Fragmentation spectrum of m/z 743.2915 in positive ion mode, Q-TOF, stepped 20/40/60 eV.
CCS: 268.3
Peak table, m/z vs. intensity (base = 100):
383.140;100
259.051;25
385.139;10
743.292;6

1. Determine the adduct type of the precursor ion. [2M+Na]+
2. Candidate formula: C19H24N2O3S
3. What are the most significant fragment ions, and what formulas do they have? 259.051 C11H12N2NaO2S+
4. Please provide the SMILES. Cc1c(S(=O)(=O)N2CC3(CCCO3)C2C2CC2)c2ccccc2n1C
5. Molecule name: 3-({1-cyclopropyl-5-oxa-2-azaspiro[3.4]octan-2-yl}sulfonyl)-1,2-dimethyl-1H-indole
